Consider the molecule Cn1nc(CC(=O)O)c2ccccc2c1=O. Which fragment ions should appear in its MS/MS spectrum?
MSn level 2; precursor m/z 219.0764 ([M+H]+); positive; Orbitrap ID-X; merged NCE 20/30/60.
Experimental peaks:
(91.0539 17) / (116.0492 23) / (146.0599 14) / (158.0473 14) / (160.0630 14) / (175.0865 75) / (201.0658 61) / (219.0764 100)
